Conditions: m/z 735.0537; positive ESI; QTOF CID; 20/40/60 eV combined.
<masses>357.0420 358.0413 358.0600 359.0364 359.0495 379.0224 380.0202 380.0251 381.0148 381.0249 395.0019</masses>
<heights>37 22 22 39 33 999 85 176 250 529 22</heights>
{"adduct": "[2M+Na]+", "formula": "C15H14Cl2N2O4", "precursor_ion": "C30H28Cl4N4NaO8+", "rdbe": "9"}
